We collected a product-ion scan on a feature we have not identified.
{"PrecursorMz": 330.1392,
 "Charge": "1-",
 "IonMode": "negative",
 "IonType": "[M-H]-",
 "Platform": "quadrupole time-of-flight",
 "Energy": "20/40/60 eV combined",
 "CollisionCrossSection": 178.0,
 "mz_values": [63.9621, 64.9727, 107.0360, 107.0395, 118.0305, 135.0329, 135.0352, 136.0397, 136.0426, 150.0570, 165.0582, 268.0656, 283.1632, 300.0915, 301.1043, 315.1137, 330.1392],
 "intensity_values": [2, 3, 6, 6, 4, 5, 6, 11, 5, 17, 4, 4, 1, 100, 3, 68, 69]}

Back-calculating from [M-H]-, 330.1392 + 1.0073 yields a neutral mass of 331.1465 Da.
Taking C15H25NO5S from the 41 candidates at 10 ppm (+3.4 ppm error, RDBE 4).
Identify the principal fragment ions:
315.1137 C14H21NO5S-, loss of a methyl radical (CH3)
300.0915 C13H18NO5S-, loss of C2H6
150.0570 C8H8NO2-, loss of C7H16O3S
136.0426 C4H10NO2S-, loss of C11H14O3
135.0352 C4H9NO2S-, loss of C11H15O3
These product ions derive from COc1cc(C)c(NS(=O)(=O)CC(OC)C(C)C)cc1OC, molecular formula C15H25NO5S.
